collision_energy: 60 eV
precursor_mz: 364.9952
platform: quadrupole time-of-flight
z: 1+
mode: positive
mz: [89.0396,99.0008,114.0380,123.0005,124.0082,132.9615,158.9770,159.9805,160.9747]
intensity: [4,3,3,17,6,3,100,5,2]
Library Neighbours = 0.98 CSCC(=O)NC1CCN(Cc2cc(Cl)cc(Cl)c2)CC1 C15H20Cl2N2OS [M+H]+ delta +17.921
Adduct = [M+H]+
Formula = C13H14Cl2N2O2S2
Precursor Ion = C13H15Cl2N2O2S2+
Fragments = 158.9770 C7H5Cl2+; 124.0082 C7H5Cl+; 123.0005 C5H3N2S+; 89.0396 C7H5+
Smiles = Cc1cnc(CCNS(=O)(=O)Cc2ccc(Cl)cc2Cl)s1
Name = 1-(2,4-dichlorophenyl)-N-[2-(5-methyl-1,3-thiazol-2-yl)ethyl]methanesulfonamide
